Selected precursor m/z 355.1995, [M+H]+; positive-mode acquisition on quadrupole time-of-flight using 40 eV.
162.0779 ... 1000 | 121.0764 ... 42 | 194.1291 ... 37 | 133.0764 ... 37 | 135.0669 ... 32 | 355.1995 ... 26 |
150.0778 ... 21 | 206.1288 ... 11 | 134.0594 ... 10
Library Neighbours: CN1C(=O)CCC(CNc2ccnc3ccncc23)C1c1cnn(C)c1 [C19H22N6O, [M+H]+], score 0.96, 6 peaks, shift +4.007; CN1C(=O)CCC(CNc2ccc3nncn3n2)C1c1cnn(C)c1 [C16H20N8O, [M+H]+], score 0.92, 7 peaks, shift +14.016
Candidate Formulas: C17H22N8O (+1.6 ppm), C17H30F3O2P (-3.7 ppm), C15H32FN2O2PS (+4.5 ppm), C11H24F2N8O3 (-4.9 ppm), C12H28FN6O3P (-6.3 ppm); 42 CHNOPSFCl formulas within 10 ppm
Formula: C17H22N8O
Fragments: 194.1291 C10H16N3O+; 162.0779 C7H8N5+; 121.0764 C7H9N2+
Groups: lactam; pyrazole
Smiles: Cc1nnc2ccc(NCC3CCC(=O)N(C)C3c3cnn(C)c3)nn12
